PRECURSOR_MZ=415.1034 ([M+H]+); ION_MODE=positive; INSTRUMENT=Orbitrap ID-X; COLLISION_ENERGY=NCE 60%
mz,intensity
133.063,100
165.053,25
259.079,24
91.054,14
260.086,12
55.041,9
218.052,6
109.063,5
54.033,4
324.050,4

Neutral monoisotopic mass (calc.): 414.0962
Precursor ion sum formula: C20H17F2N4O2S+
Label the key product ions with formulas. 133.063 C7H7N3+, 91.054 C7H7+
The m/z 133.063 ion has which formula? C7H7N3+
Neutral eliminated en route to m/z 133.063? C13H10F2NO2S
Which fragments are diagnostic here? 91.054 = benzyl/tropylium
Which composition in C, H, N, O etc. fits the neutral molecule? C20H16F2N4O2S
Ring/double-bond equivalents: 14
Which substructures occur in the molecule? aniline nitrogen, sulfonamide, benzene ring, pyridine, aryl fluoride
Annotation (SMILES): Cc1nnc2ccc(S(=O)(=O)N(Cc3ccccc3)c3cc(F)cc(F)c3)cn12
